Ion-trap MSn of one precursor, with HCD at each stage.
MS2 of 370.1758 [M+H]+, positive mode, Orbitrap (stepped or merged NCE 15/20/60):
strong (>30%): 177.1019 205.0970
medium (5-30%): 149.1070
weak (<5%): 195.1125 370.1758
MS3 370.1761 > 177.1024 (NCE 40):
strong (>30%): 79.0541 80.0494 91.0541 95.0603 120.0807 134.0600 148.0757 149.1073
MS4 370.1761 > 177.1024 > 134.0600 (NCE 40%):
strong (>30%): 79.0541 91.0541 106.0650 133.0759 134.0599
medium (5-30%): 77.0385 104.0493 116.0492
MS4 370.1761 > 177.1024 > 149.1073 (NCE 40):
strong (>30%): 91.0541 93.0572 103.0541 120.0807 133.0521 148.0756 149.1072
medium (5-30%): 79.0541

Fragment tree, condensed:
C20H24N3O4+ -(C10H11NO3)-> C10H13N2O+ -(C2H5N)-> C8H8NO+
C20H24N3O4+ -(C10H11NO3)-> C10H13N2O+ -(CO)-> C9H13N2+
FORMULA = C20H23N3O4
SMILES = O=C(Cn1nc2c(cc1=O)CCCCC2)NC(Cc1ccccc1)C(=O)O
